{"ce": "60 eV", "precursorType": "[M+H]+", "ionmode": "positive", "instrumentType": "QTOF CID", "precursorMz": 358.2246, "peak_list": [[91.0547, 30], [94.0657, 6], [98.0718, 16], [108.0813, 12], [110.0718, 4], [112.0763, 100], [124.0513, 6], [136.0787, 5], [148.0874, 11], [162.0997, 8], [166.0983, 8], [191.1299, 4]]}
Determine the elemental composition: C19H27N5O2
Give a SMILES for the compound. CN(Cc1ccccc1)C(=O)CN1CCCC(O)(Cc2nncn2C)C1
